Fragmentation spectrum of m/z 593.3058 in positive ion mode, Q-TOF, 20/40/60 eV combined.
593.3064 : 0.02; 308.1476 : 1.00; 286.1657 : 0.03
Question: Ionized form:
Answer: [2M+Na]+
Question: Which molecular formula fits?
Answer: C14H23NO5
Question: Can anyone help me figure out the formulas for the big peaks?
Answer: 308.1476 C14H23NNaO5+
